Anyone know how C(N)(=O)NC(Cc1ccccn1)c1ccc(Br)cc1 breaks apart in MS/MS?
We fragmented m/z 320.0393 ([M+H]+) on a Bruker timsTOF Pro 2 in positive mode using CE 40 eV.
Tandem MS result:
high [>30%] at m/z 180.0816 260.0077.
mid [5-30%] at m/z 183.9762.
low [<5%] at m/z 94.0657 244.9833.
